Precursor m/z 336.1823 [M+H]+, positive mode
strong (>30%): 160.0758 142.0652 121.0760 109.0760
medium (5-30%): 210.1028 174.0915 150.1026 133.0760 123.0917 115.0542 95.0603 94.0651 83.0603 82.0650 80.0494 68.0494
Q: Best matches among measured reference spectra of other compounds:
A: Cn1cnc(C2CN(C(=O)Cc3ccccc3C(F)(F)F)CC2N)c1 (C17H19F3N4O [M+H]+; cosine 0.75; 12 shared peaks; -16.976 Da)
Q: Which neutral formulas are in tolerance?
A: C13H26ClF4N3 (-0.3 ppm), C19H21N5O (+1.2 ppm), C15H26FNO6 (+1.8 ppm), C16H22FN5O2 (-2.2 ppm); 14 CHNOPSFCl formulas within 5 ppm
Q: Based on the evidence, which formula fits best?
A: C19H21N5O
Q: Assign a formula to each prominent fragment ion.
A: 210.1028 C13H12N3+, 142.0652 C10H8N+, 121.0760 C7H9N2+, 109.0760 C6H9N2+, 95.0603 C5H7N2+, 94.0651 C6H8N+, 83.0603 C4H7N2+, 68.0494 C4H6N+
Q: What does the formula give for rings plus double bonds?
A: 12
Q: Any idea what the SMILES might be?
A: Cc1cc(C(=O)N2CC(N)C(c3cn(C)cn3)C2)nc2ccccc12
Q: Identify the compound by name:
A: rac-(3R,4S)-4-(1-methyl-1H-imidazol-4-yl)-1-(4-methylquinoline-2-carbonyl)pyrrolidin-3-amine
Q: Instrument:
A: Orbitrap ID-X
Q: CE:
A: NCE 60%
